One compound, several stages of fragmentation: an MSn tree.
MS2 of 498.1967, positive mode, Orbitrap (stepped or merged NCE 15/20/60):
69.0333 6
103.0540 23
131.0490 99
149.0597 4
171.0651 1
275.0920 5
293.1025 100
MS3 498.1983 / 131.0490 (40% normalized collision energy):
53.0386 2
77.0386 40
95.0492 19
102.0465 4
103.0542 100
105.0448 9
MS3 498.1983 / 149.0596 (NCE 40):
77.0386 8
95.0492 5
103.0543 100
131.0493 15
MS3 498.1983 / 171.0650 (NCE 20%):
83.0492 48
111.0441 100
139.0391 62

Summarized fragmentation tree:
C23H32NO11+, minus C14H25NO10 gives C9H7O+
C23H32NO11+, minus C14H23NO9 gives C9H9O2+
C23H32NO11+, minus C15H21NO7 gives C8H11O4+
Adduct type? [M+NH4]+
What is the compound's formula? C23H28O11
Elucidated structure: COC(=O)C1=CC(O)C(O)C(OC2OC(CO)C(O)C(O)C2OC(=O)C=Cc2ccccc2)C1
